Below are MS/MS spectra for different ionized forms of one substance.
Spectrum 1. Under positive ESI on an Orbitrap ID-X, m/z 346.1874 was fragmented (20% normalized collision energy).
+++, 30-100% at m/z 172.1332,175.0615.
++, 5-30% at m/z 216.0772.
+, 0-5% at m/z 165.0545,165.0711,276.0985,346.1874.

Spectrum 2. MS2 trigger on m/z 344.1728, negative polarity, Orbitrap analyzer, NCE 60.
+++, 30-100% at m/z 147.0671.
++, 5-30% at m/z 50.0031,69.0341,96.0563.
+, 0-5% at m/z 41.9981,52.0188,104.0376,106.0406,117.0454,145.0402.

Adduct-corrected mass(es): 345.1801 from 346.1874 as [M+H]+, 345.1801 from 344.1728 as [M-H]-.
Q: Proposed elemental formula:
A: C17H23N5O3
Q: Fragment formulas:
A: from the [M+H]+ precursor, 175.0615 C8H7N4O+, 172.1332 C9H18NO2+
Q: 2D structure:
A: Cc1cc2nccc(NC(=O)N3CC(C)OC4(CCOCC4)C3)n2n1
